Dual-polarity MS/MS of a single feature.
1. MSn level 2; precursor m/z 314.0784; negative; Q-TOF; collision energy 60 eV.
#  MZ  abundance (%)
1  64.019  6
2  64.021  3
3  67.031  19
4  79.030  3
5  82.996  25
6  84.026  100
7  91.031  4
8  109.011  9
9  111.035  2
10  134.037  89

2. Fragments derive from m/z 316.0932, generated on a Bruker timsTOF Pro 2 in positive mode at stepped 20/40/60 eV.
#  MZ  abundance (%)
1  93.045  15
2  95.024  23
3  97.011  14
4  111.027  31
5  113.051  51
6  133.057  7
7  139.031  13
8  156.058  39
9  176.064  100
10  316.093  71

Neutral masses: 315.0857 from 314.0784 as [M-H]-, 315.0859 from 316.0932 as [M+H]+.
Formula: C13H15F2N3O2S
Fragments: from the [M+H]+ precursor, 176.064 C6H8F2N3O+; 113.051 C5H6FN2+; 111.027 C6H7S+; 95.024 C4H3N2O+; 93.045 C5H5N2+
Name: 1-(2,2-difluoroethyl)-N-[3-hydroxy-1-(thiophen-2-yl)propyl]-1H-pyrazole-5-carboxamide
Smiles: O=C(NC(CCO)c1cccs1)c1ccnn1CC(F)F
